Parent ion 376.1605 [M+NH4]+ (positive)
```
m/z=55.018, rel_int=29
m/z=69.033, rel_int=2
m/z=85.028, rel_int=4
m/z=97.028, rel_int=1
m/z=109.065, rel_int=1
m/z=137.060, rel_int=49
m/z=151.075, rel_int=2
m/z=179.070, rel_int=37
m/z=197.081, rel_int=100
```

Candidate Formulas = C16H22O9 (+0.8 ppm), C18H19FN4OS (+0.9 ppm), C11H23ClN4O7 (+3.2 ppm), C23H16F2N2 (-4.1 ppm); 43 CHNOPSFCl formulas within 5 ppm
Formula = C16H22O9
Class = Organic oxygen compounds > Organooxygen compounds > Carbohydrates and carbohydrate conjugates
Smiles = COc1ccc(CCC(=O)O)c(OC2OC(CO)C(O)C(O)C2O)c1
Name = 3-(2-Glucosyloxy-4-Methoxyphenyl)propanoic acid
Instrument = Orbitrap ID-X
Collision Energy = stepped or merged NCE 15/20/60
